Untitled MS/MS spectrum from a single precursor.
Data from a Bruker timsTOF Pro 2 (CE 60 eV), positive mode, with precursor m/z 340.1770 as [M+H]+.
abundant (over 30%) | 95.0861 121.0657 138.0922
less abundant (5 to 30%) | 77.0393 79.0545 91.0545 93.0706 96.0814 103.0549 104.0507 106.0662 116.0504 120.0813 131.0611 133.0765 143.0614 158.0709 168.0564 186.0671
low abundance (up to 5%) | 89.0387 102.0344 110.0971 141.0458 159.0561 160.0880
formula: C18H21N5O2
smiles: O=C1CC2(NC(=O)Nc3cnn(-c4ccccc4)c3)CCCCC2N1
